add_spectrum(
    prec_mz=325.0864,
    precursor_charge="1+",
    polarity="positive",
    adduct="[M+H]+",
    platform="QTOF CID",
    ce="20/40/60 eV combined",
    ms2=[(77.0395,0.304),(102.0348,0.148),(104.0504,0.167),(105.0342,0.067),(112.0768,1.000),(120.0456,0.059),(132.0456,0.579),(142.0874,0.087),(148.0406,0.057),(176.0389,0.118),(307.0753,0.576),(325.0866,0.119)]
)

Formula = C14H16N2O5S
Groups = carboxylic acid, sulfonamide, benzene ring, pyrrolidine
Smiles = CC1CN(S(=O)(=O)Cc2noc3ccccc23)CC1C(=O)O
Name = rac-(3R,4R)-1-[(1,2-benzoxazol-3-yl)methanesulfonyl]-4-methylpyrrolidine-3-carboxylic acid
